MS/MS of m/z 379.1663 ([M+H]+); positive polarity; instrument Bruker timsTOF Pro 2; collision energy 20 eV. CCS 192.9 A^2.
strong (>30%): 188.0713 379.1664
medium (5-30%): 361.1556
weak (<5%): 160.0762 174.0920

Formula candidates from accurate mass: C11H25ClF2N6O4 (-1.0 ppm), C25H21F3 (-1.4 ppm), C22H22N2O4 (+2.8 ppm), C16H24F2N2O6 (-3.2 ppm); 98 CHNOPSFCl formulas within 10 ppm. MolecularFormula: C22H22N2O4. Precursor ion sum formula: C22H23N2O4+. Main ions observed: 361.1556 C22H21N2O3+; 188.0713 C11H10NO2+; 174.0920 C11H12NO+. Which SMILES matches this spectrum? O=C(O)C1CN(C(=O)c2cccc(N3CCCC3=O)c2)CC1c1ccccc1. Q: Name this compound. rac-(3R,4R)-1-[3-(2-oxopyrrolidin-1-yl)benzoyl]-4-phenylpyrrolidine-3-carboxylic acid.
